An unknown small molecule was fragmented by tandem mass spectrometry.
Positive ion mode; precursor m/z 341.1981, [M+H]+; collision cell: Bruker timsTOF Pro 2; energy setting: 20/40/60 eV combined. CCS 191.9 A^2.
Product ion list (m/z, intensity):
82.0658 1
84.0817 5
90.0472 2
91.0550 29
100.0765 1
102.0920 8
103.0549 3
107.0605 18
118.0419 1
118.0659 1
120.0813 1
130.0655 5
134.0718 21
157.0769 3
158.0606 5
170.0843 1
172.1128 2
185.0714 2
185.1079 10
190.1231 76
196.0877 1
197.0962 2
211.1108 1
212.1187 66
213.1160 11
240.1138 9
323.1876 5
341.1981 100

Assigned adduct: [M+H]+. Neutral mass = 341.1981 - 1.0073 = 340.1908 Da.
The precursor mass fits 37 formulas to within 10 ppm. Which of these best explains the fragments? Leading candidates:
C10H26FN8O2P +2.3 ppm, 79%
C19H24N4O2 +2.6 ppm, 86%
C12H21FN10O +7.2 ppm, 80%
Best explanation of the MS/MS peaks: C19H24N4O2 (+2.6 ppm, RDBE 10).
Peak-by-peak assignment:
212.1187 C13H14N3+, loss of C6H11NO2
190.1231 C12H16NO+, loss of C7H9N3O
134.0718 C7H8N3+, loss of C12H17NO2
107.0605 C6H7N2+, loss of C13H18N2O2
91.0550 C7H7+, loss of C12H18N4O2; benzyl/tropylium
Possible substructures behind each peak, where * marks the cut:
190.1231 *C(c1ccccc1)N1CCC(O)CC1
107.0605 *c1cnc(CC)nc1
91.0550 *C(*)c1ccccc1
Assigned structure CCc1ncc(NC(=O)C(c2ccccc2)N2CCC(O)CC2)cn1; molecular formula C19H24N4O2.
